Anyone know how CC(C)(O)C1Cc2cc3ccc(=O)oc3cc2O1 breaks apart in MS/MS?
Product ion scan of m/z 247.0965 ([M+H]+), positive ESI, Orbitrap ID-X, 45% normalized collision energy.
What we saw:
159.0065:11 175.0390:100 176.0469:24 213.0548:13 214.0625:13 229.0860:43 247.0966:31
